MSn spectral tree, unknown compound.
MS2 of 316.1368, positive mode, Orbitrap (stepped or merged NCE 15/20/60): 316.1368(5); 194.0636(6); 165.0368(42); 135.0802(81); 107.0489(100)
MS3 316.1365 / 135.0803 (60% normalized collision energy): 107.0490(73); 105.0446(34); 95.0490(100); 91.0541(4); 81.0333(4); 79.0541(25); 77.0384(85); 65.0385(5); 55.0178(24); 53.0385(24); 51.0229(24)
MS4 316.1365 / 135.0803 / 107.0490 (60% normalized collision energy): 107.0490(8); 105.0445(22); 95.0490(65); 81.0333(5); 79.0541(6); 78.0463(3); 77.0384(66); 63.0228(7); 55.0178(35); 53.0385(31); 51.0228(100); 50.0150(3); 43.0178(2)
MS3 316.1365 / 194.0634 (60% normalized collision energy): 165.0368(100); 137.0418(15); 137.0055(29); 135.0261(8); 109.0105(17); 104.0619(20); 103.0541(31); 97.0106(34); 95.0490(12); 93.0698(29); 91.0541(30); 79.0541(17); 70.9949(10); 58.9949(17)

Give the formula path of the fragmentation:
C18H22NO2S+, minus C9H11NOS gives C9H11O+, minus C2H4 gives C7H7O+
C18H22NO2S+, minus C8H10O gives C10H12NOS+
Adduct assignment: [M+H]+. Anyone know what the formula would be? C18H21NO2S. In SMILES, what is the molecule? CCOc1ccc(CNC(=O)c2cc3c(s2)CCCC3)cc1.
